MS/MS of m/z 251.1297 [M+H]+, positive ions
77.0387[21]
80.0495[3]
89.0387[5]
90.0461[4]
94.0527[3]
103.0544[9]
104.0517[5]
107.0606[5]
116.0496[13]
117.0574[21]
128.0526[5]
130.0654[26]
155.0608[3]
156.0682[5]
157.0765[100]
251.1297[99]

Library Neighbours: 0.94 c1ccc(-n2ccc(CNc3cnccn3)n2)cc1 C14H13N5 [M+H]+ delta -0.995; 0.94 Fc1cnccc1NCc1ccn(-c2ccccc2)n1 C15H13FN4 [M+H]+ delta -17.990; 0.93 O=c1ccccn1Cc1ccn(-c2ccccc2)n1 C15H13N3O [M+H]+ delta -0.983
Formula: C15H14N4
Fragments: 157.0765 C10H9N2+; 156.0682 C10H8N2+; 77.0387 C6H5+
Groups: benzene ring; pyridine; pyrazole
Smiles: c1ccc(-n2ccc(CNc3cccnc3)n2)cc1
Name: N-[(1-phenyl-1H-pyrazol-3-yl)methyl]pyridin-3-amine
Instrument: Bruker timsTOF Pro 2
Collision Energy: stepped 20/40/60 eV
Ccs: 162.2
